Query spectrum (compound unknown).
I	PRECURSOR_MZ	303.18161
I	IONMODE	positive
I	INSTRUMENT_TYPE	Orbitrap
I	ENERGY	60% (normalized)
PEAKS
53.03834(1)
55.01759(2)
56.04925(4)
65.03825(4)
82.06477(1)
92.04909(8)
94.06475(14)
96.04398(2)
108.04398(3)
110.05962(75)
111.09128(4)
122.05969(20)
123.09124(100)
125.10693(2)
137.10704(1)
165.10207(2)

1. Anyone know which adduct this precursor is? [M+H]+
2. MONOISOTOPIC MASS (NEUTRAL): 302.1743
3. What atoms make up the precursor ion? C16H23N4O2+
4. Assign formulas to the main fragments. 123.09124 C7H11N2+; 122.05969 C7H8NO+; 110.05962 C6H8NO+
5. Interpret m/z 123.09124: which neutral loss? C9H12N2O2
6. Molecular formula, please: C16H22N4O2
7. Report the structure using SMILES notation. COc1ncccc1CNC(=O)CCc1c(C)nn(C)c1C
8. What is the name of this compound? N-[(2-METHOXYPYRIDIN-3-YL)METHYL]-3-(1,3,5-TRIMETHYL-1H-PYRAZOL-4-YL)PROPANAMIDE
